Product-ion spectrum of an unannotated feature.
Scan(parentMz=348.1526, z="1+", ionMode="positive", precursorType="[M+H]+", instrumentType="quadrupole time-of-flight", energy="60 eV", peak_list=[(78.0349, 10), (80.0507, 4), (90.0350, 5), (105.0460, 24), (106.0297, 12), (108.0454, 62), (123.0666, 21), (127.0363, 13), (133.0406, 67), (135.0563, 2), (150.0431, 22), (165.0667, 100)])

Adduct [M+H]+ -> M = 348.1526 - 1.0073 = 347.1453 Da
10 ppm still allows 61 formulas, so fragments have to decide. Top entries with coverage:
C11H19F2N9S +0.3 ppm, 100%
C13H17N9O3 -0.3 ppm, 100%
C18H19F2N3O2 +2.3 ppm, 100%
Explained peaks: C18H19F2N3O2 ties C13H17N9O3. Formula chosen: C18H19F2N3O2 (+2.3 ppm, RDBE 10).
Reading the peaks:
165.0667 C8H9N2O2+, loss of C10H11F2N
150.0431 C7H6N2O2+, loss of C11H14F2N
127.0363 C7H5F2+, loss of C11H15N3O2
123.0666 C7H9NO+, loss of C11H11F2N2O
Solution: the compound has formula C18H19F2N3O2 and SMILES COc1ccc(CNC(=O)N(Cc2ccc(F)cc2F)C2CC2)cn1.
